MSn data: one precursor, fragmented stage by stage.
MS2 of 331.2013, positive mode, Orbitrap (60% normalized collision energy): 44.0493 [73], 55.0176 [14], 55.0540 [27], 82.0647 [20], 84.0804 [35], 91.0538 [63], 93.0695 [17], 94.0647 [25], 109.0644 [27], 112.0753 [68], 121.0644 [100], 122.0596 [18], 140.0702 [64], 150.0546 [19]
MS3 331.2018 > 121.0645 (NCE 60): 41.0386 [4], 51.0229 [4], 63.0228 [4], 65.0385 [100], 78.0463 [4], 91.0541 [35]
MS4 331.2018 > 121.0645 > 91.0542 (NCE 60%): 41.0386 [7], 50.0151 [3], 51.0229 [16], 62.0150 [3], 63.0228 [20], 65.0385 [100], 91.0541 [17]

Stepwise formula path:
C19H27N2O3+ -(C11H18N2O2)-> C8H9O+ -(CH2O)-> C7H7+
1. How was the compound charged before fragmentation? [M+H]+
2. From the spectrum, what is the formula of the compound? C19H26N2O3
3. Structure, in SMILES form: COc1ccccc1CC1CCCN1C(=O)C1CCN(C)C(=O)C1
